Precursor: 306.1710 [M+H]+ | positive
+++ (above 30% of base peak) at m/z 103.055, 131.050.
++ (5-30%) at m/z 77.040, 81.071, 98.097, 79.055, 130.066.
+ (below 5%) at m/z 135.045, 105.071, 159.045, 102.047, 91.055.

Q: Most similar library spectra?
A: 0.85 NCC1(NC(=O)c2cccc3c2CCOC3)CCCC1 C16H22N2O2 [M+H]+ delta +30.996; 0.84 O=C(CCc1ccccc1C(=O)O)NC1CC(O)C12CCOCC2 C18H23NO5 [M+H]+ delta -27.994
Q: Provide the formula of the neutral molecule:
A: C17H23NO4
Q: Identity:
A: 2-(2-{[(1S,2S)-2-methoxycyclohexyl]carbamoyl}ethyl)benzoic acid
Q: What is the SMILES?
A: COC1CCCCC1NC(=O)CCc1ccccc1C(=O)O
Q: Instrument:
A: Bruker timsTOF Pro 2
Q: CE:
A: 60 eV
Q: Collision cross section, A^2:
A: 169.9
